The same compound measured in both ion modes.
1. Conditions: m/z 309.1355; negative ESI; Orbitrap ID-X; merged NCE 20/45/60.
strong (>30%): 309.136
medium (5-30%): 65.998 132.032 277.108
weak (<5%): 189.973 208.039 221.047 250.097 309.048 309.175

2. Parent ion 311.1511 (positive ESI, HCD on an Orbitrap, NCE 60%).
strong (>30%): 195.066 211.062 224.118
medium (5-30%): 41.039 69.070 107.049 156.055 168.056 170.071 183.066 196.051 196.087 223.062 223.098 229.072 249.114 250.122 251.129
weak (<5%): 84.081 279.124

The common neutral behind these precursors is 310.1428 from 309.1355 as [M-H]-, 310.1438 from 311.1511 as [M+H]+.
- Neutral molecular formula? C17H18N4O2
- Label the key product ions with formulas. from the [M-H]- precursor, 277.108 C16H13N4O-; 65.998 C3NO-
- Top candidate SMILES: COC(=O)C(C#N)c1nc2ccccc2nc1N1CCCCC1
